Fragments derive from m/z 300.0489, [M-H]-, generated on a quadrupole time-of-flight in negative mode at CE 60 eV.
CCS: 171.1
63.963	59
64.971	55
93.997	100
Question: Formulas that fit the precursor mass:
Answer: C11H15N3O3S2 (+2.3 ppm), C13H13F2NO3S (-7.5 ppm), C11H8ClN9 (-9.8 ppm); 49 CHNOPSFCl formulas within 10 ppm
Question: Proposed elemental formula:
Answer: C11H15N3O3S2
Question: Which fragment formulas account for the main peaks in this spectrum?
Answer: 93.997 CH4NO2S-, 64.971 HO2S-, 63.963 O2S-
Question: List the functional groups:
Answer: amide; sulfonamide; thioether; pyridine
Question: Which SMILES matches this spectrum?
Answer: CNS(=O)(=O)c1ccc(C(=O)NCC2CSC2)cn1
Question: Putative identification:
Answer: 6-(methylsulfamoyl)-N-[(thietan-3-yl)methyl]pyridine-3-carboxamide
